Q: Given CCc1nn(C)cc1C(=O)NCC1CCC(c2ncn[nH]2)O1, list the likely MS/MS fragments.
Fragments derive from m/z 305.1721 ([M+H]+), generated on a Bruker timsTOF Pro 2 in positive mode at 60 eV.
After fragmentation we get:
strong (>30%): 137.0718 [C7H9N2O+]
medium (5-30%): 82.0297 [C4H4NO+] 92.0506 [C6H6N+] 94.0535 [C5H6N2+] 109.0770 [C6H9N2+] 122.0486
weak (<5%): 82.0663 [C5H8N+] 83.0621 [C4H7N2+]
CCS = 174.7
